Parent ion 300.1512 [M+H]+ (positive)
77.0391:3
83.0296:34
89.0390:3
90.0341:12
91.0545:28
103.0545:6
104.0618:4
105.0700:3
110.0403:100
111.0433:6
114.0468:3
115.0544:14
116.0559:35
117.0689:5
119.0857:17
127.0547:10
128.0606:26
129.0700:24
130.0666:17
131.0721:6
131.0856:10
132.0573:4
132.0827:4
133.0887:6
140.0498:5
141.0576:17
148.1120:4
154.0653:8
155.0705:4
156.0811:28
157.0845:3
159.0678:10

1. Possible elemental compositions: C17H18FN3O (+1.8 ppm), C9H22FN5O3S (+4.0 ppm), C7H19F2N9S (-4.3 ppm), C11H23ClFN3O3 (+9.1 ppm), C10H23FN3O4P (+9.7 ppm); 26 CHNOPSFCl formulas within 10 ppm
2. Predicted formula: C17H18FN3O
3. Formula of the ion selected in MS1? C17H19FN3O+
4. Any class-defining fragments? 91.0545 = benzyl/tropylium
5. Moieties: urea, benzene ring, pyridine, aryl fluoride
6. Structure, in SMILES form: N1(C(=O)NCc2ncccc2F)CCc2cc(C)ccc2C1
7. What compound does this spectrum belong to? N-[(3-fluoropyridin-2-yl)methyl]-6-methyl-1,2,3,4-tetrahydroisoquinoline-2-carboxamide
8. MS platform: Bruker timsTOF Pro 2
9. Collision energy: 60 eV
10. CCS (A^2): 173.5
